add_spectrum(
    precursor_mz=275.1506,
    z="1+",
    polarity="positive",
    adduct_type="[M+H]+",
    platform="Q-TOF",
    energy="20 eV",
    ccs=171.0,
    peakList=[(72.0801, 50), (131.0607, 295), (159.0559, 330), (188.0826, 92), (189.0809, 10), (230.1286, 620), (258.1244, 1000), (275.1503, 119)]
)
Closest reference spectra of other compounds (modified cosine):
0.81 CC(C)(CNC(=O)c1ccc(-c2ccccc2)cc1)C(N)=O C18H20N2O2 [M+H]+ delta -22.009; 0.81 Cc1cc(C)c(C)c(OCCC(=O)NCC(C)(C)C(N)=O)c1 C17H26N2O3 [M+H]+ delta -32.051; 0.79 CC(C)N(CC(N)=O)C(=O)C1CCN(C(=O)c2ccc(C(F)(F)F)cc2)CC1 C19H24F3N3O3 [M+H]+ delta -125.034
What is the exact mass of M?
274.1430
Formula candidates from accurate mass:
C14H18N4O2 (+1.3 ppm), C9H21F3N4S (-2.1 ppm), C8H20F2N4O4 (-7.1 ppm); 12 CHNOPSFCl formulas within 10 ppm
Candidate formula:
C14H18N4O2
Candidate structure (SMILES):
CC(C)(CNC(=O)Cc1c[nH]c2ncccc12)C(N)=O
